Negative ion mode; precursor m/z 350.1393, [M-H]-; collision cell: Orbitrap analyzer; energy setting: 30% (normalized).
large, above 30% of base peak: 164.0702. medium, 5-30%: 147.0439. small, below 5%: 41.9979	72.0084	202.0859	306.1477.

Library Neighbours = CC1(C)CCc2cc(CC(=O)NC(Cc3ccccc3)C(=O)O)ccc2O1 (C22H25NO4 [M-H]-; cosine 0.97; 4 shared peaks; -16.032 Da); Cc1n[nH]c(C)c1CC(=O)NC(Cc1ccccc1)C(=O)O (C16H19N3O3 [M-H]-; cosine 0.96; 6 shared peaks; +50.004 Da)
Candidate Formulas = C8H24Cl2FN9O (+0.2 ppm), C16H22ClN5O2 (+1.1 ppm), C21H21NO4 (-1.4 ppm), C11H22ClF4N5O (+4.8 ppm), C9H24F2N5O5P (-4.9 ppm); 32 CHNOPSFCl formulas within 5 ppm
Formula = C21H21NO4
Fragments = 202.0859 C12H12NO2-; 164.0702 C9H10NO2-; 147.0439 C9H7O2-
Rdbe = 12
Smiles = Cc1cc2occ(CC(=O)NC(Cc3ccccc3)C(=O)O)c2cc1C
